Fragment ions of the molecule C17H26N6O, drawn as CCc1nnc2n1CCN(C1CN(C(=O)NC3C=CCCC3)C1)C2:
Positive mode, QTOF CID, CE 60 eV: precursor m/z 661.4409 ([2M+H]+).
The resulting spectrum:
81.070 5 C6H9+
179.130 9 C9H15N4+
208.157 9 C10H18N5+
234.137 10 C11H16N5O+
251.162 100 C11H19N6O+
331.224 5 C17H27N6O+
Ion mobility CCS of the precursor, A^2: 254.3
